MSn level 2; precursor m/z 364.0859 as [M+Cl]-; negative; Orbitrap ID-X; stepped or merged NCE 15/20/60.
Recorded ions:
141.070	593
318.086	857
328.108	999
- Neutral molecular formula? C20H15N3O2
- Annotate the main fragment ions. 328.108 C20H14N3O2-, 141.070 C11H9-
- Compound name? 2-(NAPHTHALEN-1-YL)-N-[3-(PYRIDIN-2-YL)-1,2-OXAZOL-5-YL]ACETAMIDE
- Elucidated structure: O=C(Cc1cccc2ccccc12)Nc1cc(-c2ccccn2)no1
